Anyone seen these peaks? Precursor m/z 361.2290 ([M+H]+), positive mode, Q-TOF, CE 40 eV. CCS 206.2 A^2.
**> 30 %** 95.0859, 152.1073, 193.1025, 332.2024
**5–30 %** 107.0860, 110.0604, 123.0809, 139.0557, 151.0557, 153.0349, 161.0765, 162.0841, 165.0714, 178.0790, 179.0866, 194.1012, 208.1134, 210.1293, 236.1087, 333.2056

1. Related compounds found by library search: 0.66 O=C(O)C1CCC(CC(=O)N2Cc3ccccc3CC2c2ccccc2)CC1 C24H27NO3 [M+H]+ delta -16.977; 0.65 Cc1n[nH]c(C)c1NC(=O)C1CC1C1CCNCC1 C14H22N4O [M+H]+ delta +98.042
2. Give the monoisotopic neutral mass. 360.2213
3. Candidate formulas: C21H29FN2O2 (+1.2 ppm), C18H30F2N2O3 (-2.0 ppm), C16H32N4O3S (+6.1 ppm), C18H33FN2O2S (-8.2 ppm), C18H30F6 (-9.6 ppm); 29 CHNOPSFCl formulas within 10 ppm
4. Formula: C21H29FN2O2
5. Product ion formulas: 332.2024 C20H27FNO2+, 193.1025 C12H14FO+, 95.0859 C7H11+
6. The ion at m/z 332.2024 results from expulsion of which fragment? CH3N
7. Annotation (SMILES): COc1ccc(C2CCN(C(=O)C3CC4(CCNCC4)C3)C2C)cc1F
